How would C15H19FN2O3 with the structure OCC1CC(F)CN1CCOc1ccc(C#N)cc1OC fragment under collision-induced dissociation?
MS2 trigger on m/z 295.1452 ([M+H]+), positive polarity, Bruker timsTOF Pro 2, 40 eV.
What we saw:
> 30 %:
88.0562	101.0638
5–30 %:
68.0501	80.0500	82.0657	83.0731	92.0500	96.0815	102.0714	108.0813	114.0718	118.0663	120.0451	126.0918	128.0871	129.0952	146.0243	146.0981	148.0399
≤ 5 %:
83.0498
